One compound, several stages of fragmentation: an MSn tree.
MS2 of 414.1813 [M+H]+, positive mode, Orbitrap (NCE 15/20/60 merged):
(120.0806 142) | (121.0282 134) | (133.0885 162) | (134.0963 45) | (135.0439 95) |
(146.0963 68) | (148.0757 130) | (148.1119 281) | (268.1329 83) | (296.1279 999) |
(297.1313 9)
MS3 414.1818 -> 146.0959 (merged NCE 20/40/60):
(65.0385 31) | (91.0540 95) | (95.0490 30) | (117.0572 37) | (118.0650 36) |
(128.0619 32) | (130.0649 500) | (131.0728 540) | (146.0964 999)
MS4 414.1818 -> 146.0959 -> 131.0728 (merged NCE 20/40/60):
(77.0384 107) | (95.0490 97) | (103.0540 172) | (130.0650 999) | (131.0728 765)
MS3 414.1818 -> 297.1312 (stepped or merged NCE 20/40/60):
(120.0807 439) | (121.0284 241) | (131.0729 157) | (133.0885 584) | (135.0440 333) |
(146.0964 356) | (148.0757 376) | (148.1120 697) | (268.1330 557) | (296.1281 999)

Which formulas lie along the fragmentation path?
C25H24N3O3+ -(C15H12N2O3)-> C10H12N+ -(CH3)-> C9H9N+
1. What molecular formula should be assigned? C25H23N3O3
2. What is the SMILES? c1(C#N)ccc(NC(=O)c2ccccc2OCC(=O)Nc2c(C)cccc2CC)cc1
